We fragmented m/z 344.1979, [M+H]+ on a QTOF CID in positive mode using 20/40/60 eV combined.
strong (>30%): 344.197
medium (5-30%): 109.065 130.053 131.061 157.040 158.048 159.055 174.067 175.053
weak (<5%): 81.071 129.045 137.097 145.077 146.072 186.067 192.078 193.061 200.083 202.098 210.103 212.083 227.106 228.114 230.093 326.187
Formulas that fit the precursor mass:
C11H27ClFN7O2 (+2.2 ppm), C19H25N3O3 (+3.0 ppm), C15H29F3NO2P (+5.3 ppm); 39 CHNOPSFCl formulas within 10 ppm
What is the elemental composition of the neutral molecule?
C19H25N3O3
Fragment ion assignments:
174.067 C9H8N3O+, 159.055 C9H7N2O+, 158.048 C9H6N2O+, 130.053 C8H6N2+, 109.065 C7H9O+
2D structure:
c1cc(C(=O)NC2CCOC3(CCCCC3)C2)cc2nc(CO)[nH]c12
